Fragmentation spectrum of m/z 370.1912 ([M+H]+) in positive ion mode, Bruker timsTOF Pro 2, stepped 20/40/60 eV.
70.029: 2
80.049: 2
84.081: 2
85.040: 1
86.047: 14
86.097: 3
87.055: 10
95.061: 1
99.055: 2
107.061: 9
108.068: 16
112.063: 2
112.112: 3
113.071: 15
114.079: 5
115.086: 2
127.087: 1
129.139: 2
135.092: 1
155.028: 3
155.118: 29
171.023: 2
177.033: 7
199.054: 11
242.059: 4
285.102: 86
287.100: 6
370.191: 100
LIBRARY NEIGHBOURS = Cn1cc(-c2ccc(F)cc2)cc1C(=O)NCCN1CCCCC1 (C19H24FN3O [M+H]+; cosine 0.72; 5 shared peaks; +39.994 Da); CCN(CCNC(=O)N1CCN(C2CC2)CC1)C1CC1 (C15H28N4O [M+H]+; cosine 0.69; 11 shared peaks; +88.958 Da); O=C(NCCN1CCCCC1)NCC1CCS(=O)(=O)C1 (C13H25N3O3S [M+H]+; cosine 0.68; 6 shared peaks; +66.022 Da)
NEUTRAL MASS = 369.1835
FORMULA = C16H27N5O3S
PRECURSOR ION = C16H28N5O3S+
FRAGMENTS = 285.102 C11H17N4O3S+; 155.118 C8H15N2O+; 108.068 C6H8N2+
RDBE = 6
SMILES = CCN(CCNC(=O)N1CCS(=O)(=O)CC1c1cnn(C)c1)C1CC1
